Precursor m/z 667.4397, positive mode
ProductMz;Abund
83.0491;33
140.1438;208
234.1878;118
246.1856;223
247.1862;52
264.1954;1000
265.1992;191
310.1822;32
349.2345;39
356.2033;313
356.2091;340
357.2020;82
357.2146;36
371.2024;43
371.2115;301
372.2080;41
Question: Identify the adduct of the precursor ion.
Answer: [2M+H]+
Question: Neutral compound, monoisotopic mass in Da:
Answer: 333.2165
Question: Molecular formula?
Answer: C17H27N5O2
Question: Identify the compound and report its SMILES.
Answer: O=C(CC1(n2cnnn2)CCOCC1)NC1CC1C1CCCCC1
Question: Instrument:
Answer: Bruker timsTOF Pro 2
Question: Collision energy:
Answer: 40 eV
Question: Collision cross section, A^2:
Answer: 262.4
